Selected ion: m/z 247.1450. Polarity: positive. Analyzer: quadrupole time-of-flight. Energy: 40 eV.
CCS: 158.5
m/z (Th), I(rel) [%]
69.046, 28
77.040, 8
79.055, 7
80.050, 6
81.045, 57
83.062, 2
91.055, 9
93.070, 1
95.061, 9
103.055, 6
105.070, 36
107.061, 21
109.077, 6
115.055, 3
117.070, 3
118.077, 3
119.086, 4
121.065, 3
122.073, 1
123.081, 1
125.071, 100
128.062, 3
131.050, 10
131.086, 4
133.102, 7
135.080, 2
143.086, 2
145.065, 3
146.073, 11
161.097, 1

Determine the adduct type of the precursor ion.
[M+H]+
Formula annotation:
C14H18N2O2
Structural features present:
alcohol; benzene ring; pyrazole
Molecular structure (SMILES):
c1(C)ccc(C)c(OCC(O)Cn2cccn2)c1
Molecule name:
1-(2,5-dimethylphenoxy)-3-(1H-pyrazol-1-yl)propan-2-ol
